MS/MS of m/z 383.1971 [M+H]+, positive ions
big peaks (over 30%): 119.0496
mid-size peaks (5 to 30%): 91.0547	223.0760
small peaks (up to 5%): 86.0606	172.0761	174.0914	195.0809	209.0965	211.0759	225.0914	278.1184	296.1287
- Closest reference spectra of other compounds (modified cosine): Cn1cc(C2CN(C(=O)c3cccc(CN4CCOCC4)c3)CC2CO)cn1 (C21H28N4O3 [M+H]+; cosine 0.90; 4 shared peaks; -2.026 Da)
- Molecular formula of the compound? C22H26N2O4
- Which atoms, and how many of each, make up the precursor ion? C22H27N2O4+
- Fragment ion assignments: 296.1287 C18H18NO3+, 223.0760 C15H11O2+, 119.0496 C8H7O+, 91.0547 C7H7+
- Top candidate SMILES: O=C(c1cccc(CN2CCOCC2)c1)N1CCOC(c2cccc(O)c2)C1
- Instrument: Bruker timsTOF Pro 2
- CE: 40 eV
- Collision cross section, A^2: 187.7
